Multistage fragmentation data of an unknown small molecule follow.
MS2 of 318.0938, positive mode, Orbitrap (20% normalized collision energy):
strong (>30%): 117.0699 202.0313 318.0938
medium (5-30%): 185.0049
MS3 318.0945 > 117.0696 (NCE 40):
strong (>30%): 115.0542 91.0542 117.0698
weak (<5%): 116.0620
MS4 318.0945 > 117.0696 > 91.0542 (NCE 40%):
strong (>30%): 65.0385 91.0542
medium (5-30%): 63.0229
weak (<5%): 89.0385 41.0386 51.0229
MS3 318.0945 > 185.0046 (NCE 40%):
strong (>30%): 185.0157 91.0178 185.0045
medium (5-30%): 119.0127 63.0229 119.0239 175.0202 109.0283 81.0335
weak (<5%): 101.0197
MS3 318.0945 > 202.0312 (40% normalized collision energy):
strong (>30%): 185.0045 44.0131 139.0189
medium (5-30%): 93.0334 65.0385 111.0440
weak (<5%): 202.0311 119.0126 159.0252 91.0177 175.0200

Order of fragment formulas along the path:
C17H14F2NO3+ -(C8H5F2NO3)-> C9H9+ -(C2H2)-> C7H7+
C17H14F2NO3+ -(C9H11N)-> C8H3F2O3+
C17H14F2NO3+ -(C9H8)-> C8H6F2NO3+
ADDUCT	[M+H]+
FORMULA	C17H13F2NO3
SMILES	O=C(NC1Cc2ccccc2C1)c1ccc2c(c1)OC(F)(F)O2
